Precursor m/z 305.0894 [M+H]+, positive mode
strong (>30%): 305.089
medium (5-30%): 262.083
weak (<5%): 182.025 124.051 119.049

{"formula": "C16H11F3N2O", "precursor_ion": "C16H12F3N2O+", "groups": "benzene ring; trifluoromethyl", "smiles": "c1cc(C(F)(F)F)ccc1-c1nnc(-c2ccc(C)cc2)o1", "instrument": "Orbitrap ID-X", "collision_energy": "20% (normalized)"}
